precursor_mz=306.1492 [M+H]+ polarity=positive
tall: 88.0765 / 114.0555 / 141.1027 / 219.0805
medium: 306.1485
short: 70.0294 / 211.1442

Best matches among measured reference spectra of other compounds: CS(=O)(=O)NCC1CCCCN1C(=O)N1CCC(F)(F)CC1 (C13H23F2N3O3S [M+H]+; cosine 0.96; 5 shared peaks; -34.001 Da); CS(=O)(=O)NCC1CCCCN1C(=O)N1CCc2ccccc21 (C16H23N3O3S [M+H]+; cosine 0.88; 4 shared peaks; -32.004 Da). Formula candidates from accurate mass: C7H18F3N7O3 (-1.3 ppm), C12H23N3O4S (+3.3 ppm), C15H20ClN5 (+3.9 ppm), C13H16FN7O (+6.2 ppm), C14H24ClNO4 (+8.3 ppm); 29 CHNOPSFCl formulas within 10 ppm. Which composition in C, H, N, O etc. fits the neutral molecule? C12H23N3O4S. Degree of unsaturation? 3. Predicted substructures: sulfonamide, urea, piperidine, morpholine. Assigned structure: CS(=O)(=O)NCC1CCCCN1C(=O)N1CCOCC1. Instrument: Bruker timsTOF Pro 2. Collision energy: 20 eV. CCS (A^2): 164.2.
